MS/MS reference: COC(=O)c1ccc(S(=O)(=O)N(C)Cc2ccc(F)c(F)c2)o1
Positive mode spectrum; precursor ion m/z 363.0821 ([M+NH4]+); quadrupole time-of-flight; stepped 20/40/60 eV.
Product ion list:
strong (>30%): 127.036 [C7H5F2+]
medium (5-30%): 139.039 253.068 282.094
weak (<5%): 101.020 194.078 221.042 222.074 250.068 264.084
CCS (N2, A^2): 172.4
